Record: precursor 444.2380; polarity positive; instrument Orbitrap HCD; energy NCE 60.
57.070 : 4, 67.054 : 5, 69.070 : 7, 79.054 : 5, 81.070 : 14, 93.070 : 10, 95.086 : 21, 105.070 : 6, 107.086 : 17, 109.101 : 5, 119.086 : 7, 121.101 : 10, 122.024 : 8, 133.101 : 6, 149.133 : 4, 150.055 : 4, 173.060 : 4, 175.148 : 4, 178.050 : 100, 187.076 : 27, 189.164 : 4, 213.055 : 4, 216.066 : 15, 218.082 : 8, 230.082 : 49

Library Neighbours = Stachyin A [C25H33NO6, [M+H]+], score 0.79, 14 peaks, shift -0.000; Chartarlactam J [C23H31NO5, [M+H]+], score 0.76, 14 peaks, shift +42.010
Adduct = [M+H]+
Candidate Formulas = C25H33NO6 (-0.1 ppm), C18H33N7O4S (-1.7 ppm), C18H39ClFN5S2 (-2.8 ppm), C20H42ClNO3S2 (+2.8 ppm), C19H42NO4PS2 (+3.2 ppm); 45 CHNOPSFCl formulas within 5 ppm
Formula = C25H33NO6
Class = Organoheterocyclic compounds > Isoindoles and derivatives > Isoindoles
Smiles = CC(=O)OC1C(O)CC2(C)C(CCC(C)C23Cc2c(O)cc4c(c2O3)CNC4=O)C1(C)C
Name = Chartarlactam K
Reported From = Stachybotrys chartarum
